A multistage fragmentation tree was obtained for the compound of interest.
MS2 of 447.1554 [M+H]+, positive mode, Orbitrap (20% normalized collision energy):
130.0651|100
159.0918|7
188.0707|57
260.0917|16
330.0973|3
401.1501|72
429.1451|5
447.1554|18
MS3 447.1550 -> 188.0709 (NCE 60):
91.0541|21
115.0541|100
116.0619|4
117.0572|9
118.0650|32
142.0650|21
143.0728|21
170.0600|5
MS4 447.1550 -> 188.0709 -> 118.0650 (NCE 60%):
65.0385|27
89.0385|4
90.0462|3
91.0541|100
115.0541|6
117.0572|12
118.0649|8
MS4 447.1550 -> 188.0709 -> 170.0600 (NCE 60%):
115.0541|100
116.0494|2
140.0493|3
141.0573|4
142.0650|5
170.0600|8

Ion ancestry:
C25H23N2O6+ -(C14H13NO4)-> C11H10NO2+ -(C3H2O2)-> C8H8N+
C25H23N2O6+ -(C14H13NO4)-> C11H10NO2+ -(H2O)-> C11H8NO+
- Which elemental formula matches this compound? C25H22N2O6
- Structure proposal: O=C(COc1ccc2c3c(c(=O)oc2c1)CCC3)NC(Cc1c[nH]c2ccccc12)C(=O)O
